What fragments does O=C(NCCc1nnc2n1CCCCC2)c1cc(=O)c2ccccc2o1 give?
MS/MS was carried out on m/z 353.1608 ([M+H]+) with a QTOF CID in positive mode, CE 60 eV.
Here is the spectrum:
69.0452,"0.03"
92.0508,"0.04"
107.0741,"0.03"
108.0563,"0.25" <C5H6N3+>
109.0643,"0.40"
110.0728,"0.03" <C5H8N3+>
122.0720,"0.66" <C6H8N3+>
123.0811,"0.08"
136.0867,"0.05" <C7H10N3+>
157.0770,"0.05"
164.1193,"1.00" <C9H14N3+>
186.0805,"0.04"
Collision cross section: 190.2
